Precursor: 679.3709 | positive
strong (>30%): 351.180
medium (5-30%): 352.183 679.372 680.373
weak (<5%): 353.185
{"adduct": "[2M+Na]+", "neutral_mass": "328.1899", "formula": "C18H24N4O2", "fragments": "351.180 C18H24N4NaO2+", "instrument": "Bruker timsTOF Pro 2", "collision_energy": "20 eV", "ccs": "282.2"}
